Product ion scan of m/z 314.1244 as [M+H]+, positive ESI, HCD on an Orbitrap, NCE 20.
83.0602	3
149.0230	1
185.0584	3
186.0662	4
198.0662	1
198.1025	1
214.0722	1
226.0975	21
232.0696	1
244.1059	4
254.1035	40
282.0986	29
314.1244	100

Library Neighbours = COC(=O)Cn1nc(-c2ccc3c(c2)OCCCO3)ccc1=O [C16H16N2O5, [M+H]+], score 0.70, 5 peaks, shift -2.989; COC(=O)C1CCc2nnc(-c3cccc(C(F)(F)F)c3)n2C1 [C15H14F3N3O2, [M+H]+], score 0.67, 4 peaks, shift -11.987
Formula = C15H15N5O3
Smiles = c1(-n2nnc3c(=O)n(C(CC)C(=O)OC)cnc32)ccccc1
